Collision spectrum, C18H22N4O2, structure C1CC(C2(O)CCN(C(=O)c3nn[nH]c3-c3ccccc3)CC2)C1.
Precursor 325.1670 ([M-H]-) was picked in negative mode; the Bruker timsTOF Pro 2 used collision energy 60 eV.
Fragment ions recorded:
116.0500=100 117.0452=41 144.0566=35 [C8H6N3-] 84.0194=28 115.0416=24 89.0390=15 97.0653=10 [C6H9O-] 297.1357=9 [C16H17N4O2-] 176.0823=6 109.0673=3 [C7H9O-] 170.0644=3 120.0452=2 [C7H6NO-] 69.0337=2 [C4H5O-] 279.1274=2 [C16H15N4O-] 187.0605=2
Collision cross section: 184.0
